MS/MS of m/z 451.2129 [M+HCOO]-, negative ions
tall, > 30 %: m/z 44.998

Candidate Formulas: C19H30N6O2S (-1.0 ppm), C18H34N2O6S (+2.3 ppm), C18H35Cl2F3N2 (+4.3 ppm), C16H32Cl2N8 (+4.9 ppm); 44 CHNOPSFCl formulas within 5 ppm
Formula: C19H30N6O2S
Smiles: CN(C1CN(c2ccc3nnc(C(C)(C)C)n3n2)C1)S(=O)(=O)C1CCCCC1
Instrument: Orbitrap ID-X
Collision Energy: NCE 15
